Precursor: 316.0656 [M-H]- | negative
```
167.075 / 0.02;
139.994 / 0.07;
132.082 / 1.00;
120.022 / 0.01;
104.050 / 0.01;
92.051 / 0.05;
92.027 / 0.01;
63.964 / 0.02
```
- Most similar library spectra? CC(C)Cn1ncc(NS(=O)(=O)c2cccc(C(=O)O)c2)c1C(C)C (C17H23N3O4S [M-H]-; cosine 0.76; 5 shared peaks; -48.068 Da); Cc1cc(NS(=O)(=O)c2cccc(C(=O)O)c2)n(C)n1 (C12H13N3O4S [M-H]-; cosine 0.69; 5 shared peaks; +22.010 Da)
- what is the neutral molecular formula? C16H15NO4S
- Structure, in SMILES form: O=S(=O)(c1cccc(C(=O)O)c1)N(CC=C)c1ccccc1
- Instrument: Bruker timsTOF Pro 2
- Energy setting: 40 eV
- CCS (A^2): 173.9
